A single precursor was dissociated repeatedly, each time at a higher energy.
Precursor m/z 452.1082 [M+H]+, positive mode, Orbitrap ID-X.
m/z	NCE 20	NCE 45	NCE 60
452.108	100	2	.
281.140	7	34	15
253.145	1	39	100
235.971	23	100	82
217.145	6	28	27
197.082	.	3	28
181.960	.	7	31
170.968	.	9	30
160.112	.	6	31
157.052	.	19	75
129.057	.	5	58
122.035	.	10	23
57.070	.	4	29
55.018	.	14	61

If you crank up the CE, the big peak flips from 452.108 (C22H23BrN5O+) to 253.145 (C15H17N4+).
Neutral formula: C22H22BrN5O
Deduced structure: CC(C)(C)c1ccc(-c2nc3nc(CNc4ccc(Br)cc4)cc(=O)n3[nH]2)cc1
Identify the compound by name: 5-{[(4-BROMOPHENYL)AMINO]METHYL}-2-(4-TERT-BUTYLPHENYL)-4H,7H-[1,2,4]TRIAZOLO[1,5-A]PYRIMIDIN-7-ONE
